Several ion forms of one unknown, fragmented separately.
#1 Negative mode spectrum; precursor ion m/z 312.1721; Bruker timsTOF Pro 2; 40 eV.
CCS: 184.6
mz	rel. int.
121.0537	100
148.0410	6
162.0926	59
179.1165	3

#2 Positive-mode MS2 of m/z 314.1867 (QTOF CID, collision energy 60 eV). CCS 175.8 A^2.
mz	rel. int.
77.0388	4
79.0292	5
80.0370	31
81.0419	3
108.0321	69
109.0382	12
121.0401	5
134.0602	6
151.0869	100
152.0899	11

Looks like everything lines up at 313.1794 from 312.1721 as [M-H]-, 313.1794 from 314.1867 as [M+H]+ neutral.
Question: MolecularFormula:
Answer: C18H23N3O2
Question: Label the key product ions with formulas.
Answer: from the [M+H]+ precursor, 151.0869 C8H11N2O+; 134.0602 C8H8NO+; 108.0321 C5H4N2O+; 80.0370 C4H4N2+; 79.0292 C4H3N2+
Question: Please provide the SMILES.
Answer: Cc1ccc2c(c1)OC(C)CN2C(=O)c1cc(CC(C)C)n[nH]1
Question: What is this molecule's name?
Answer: 2,7-dimethyl-4-[3-(2-methylpropyl)-1H-pyrazole-5-carbonyl]-3,4-dihydro-2H-1,4-benzoxazine
